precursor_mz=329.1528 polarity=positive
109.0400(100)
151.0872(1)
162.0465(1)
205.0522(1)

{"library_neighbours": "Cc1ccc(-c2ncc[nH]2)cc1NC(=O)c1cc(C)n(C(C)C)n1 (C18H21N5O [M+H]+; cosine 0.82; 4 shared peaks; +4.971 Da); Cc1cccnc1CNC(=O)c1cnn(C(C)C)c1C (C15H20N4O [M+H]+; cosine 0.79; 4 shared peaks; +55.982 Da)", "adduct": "[M+H]+", "neutral_mass": "328.1448", "formula": "C16H17FN6O", "precursor_ion": "C16H18FN6O+", "smiles": "c1(C(=O)Nc2ccc(F)c(-c3nc[nH]n3)c2)cc(C)n(C(C)C)n1", "name": "N-[4-fluoro-3-(1H-1,2,4-triazol-3-yl)phenyl]-5-methyl-1-(propan-2-yl)-1H-pyrazole-3-carboxamide", "instrument": "Bruker timsTOF Pro 2", "collision_energy": "60 eV", "ccs": "185.5"}
